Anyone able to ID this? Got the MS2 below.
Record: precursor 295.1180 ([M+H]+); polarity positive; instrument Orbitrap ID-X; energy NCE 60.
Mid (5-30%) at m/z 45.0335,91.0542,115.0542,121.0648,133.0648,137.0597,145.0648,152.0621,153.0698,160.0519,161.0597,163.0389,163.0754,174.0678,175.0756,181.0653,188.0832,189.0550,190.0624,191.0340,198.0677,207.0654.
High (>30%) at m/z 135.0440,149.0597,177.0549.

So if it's [M+H]+, the molecule itself is 295.1180 - 1.0073 = 294.1107 Da.
Even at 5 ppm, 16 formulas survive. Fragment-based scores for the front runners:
C15H18O6 +1.3 ppm, 92%
C16H14N4O2 -3.2 ppm, 72%
C9H19N4O5P +4.8 ppm, 55%
m/z 177.0549 unexplained by C16H14N4O2; explained by C15H18O6 as C10H9O3+.
C15H18O6 was retained as the molecular formula: +1.3 ppm, RDBE 7, best fragment agreement.
Product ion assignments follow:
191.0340 C10H7O4+, loss of C5H12O2
177.0549 C10H9O3+, loss of C5H10O3
174.0678 C11H10O2+, loss of C4H9O4
161.0597 C10H9O2+, loss of C5H10O4
149.0597 C9H9O2+, loss of C6H10O4
135.0440 C8H7O2+, loss of C7H12O4
133.0648 C9H9O+, loss of C6H10O5
Substructure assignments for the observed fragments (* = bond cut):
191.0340 *c1cc2cc(OC)cc(O)c2c(=O)o1
Class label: Phenylpropanoids and polyketides / Isocoumarins and derivatives
Identified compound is 3-(2,4-dihydroxypentyl)-8-hydroxy-6-methoxyisochromen-1-one; C15H18O6; COc1cc(O)c2c(=O)oc(CC(O)CC(C)O)cc2c1
